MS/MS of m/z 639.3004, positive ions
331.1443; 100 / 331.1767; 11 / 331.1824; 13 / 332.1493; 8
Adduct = [2M+Na]+
Formula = C16H24N2O2S
Instrument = Bruker timsTOF Pro 2
Collision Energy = 60 eV
Ccs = 256.2
